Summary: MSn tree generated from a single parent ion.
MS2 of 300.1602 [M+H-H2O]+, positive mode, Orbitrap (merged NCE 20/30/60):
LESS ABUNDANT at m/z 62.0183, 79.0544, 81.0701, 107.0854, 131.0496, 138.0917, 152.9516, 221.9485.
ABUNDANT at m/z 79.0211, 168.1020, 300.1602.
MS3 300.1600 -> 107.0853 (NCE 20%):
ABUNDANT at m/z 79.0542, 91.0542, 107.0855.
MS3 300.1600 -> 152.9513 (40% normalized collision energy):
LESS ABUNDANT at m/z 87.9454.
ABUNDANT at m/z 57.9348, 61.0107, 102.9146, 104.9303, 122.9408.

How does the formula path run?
C18H22NO3+ -(C10H11NO3)-> C8H11+
1. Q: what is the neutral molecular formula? C18H23NO4
2. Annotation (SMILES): O=C(O)C(CC(=O)N1CCC2(CCOCC2)C1)c1ccccc1
